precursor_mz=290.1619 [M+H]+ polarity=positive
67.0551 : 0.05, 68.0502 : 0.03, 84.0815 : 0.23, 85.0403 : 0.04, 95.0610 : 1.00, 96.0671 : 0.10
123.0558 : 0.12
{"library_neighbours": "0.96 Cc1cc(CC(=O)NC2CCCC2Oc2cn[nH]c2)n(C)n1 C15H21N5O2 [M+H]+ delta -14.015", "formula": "C14H19N5O2", "groups": "amide; pyrazole", "smiles": "Cn1nccc1CC(=O)NC1CCCC1Oc1cn[nH]c1", "instrument": "Bruker timsTOF Pro 2", "collision_energy": "60 eV", "ccs": "168.3"}
